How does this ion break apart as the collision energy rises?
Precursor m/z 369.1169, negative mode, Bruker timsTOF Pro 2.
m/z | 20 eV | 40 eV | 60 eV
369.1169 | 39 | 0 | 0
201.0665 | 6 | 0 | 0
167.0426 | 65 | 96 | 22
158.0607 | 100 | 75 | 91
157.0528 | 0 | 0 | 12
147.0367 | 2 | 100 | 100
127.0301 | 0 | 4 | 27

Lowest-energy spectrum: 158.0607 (C10H8NO-) on top. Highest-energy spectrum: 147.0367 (C8H4FN2-) on top.
Question: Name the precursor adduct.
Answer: [M-H]-
Question: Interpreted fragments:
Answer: 167.0426 C8H5F2N2-, 158.0607 C10H8NO-, 147.0367 C8H4FN2-, 127.0301 C8H3N2-
Question: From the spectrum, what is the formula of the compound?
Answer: C19H16F2N4O2
Question: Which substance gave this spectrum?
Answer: 2-(difluoromethyl)-N-[1-(2-oxo-2,3-dihydro-1H-indol-5-yl)ethyl]imidazo[1,2-a]pyridine-3-carboxamide
Question: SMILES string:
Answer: CC(NC(=O)c1c(C(F)F)nc2ccccn12)c1ccc2c(c1)CC(=O)N2
